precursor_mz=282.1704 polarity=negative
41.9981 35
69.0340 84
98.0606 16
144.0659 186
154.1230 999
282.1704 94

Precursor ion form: [M-H]-. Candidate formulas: C13H27F2NOS (-1.6 ppm), C16H26FNS (+2.4 ppm), C15H25NO4 (-2.4 ppm); 7 CHNOPSFCl formulas within 5 ppm. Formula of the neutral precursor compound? C15H25NO4. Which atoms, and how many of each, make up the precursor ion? C15H24NO4-. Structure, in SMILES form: O=C(CC1CCCCCC1)N1CCC(O)(C(=O)O)CC1. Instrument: Orbitrap ID-X. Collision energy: 45% (normalized).
